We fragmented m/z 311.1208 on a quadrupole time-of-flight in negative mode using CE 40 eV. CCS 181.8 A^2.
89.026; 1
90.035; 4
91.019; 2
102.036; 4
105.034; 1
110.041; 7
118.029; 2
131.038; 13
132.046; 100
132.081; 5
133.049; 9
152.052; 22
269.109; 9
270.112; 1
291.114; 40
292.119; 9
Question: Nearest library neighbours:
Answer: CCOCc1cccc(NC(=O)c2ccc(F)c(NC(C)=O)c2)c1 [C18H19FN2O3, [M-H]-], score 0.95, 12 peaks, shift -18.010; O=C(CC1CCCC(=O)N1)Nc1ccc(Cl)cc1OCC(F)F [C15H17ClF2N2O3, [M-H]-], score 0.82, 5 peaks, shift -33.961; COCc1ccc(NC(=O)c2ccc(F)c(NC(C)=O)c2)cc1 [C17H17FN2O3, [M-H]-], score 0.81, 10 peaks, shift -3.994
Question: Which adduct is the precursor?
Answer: [M-H]-
Question: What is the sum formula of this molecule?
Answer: C18H17FN2O2
Question: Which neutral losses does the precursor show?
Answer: FH (hydrogen fluoride) to 291.114; C2H2O (ketene) to 269.109
Question: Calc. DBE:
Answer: 11
Question: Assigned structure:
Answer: CC(=O)Nc1cc(C(=O)Nc2ccc3c(c2)CCC3)ccc1F
Question: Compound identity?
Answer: N-(2,3-dihydro-1H-inden-5-yl)-3-acetamido-4-fluorobenzamide
